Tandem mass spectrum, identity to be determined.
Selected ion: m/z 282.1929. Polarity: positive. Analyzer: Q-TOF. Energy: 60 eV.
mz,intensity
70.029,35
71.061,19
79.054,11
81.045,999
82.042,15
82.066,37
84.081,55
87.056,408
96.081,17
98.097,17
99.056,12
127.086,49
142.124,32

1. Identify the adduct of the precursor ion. [M+H]+
2. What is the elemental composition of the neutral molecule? C13H23N5O2
3. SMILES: CC1CN(CCNC(=O)NCc2cc[nH]n2)CC(C)O1
4. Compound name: 1-[2-(2,6-dimethylmorpholin-4-yl)ethyl]-3-[(1H-pyrazol-3-yl)methyl]urea
